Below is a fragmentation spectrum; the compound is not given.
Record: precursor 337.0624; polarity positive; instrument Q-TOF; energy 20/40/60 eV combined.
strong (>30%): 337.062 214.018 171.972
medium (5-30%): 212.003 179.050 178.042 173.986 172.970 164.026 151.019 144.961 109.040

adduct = [M+H]+
neutral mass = 336.0545
precursor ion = C15H15Cl2N4O+
fragments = 214.018 C10H10Cl2N+, 212.003 C10H8Cl2N+, 171.972 C7H4Cl2N+
formula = C15H14Cl2N4O
rdbe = 10
groups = amide; aniline nitrogen; benzene ring; pyrrolidine; aryl chloride
smiles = O=C(NC1CCN(c2ccc(Cl)cc2Cl)C1)c1ccnnc1
name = N-[1-(2,4-dichlorophenyl)pyrrolidin-3-yl]pyridazine-4-carboxamide
